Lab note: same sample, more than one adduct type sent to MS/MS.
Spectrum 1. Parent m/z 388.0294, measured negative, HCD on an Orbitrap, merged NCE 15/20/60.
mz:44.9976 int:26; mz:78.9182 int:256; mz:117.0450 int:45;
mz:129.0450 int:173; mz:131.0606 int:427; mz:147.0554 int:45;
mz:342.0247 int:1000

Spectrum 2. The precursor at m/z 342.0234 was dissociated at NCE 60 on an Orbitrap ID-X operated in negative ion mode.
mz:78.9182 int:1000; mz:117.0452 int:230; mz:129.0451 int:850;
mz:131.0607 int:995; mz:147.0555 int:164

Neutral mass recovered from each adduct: 343.0312 from 388.0294 as [M+HCOO]-; 343.0307 from 342.0234 as [M-H]-.
Formula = C16H14BrN3O
Fragments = from the [M-H]- precursor, 131.0607 C8H7N2-; 129.0451 C8H5N2-; 117.0452 C7H5N2-; 78.9182 Br-
Smiles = O=C(Cc1c[nH]c2ncccc12)NCc1cccc(Br)c1
Name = N-[(3-BROMOPHENYL)METHYL]-2-{1H-PYRROLO[2,3-B]PYRIDIN-3-YL}ACETAMIDE
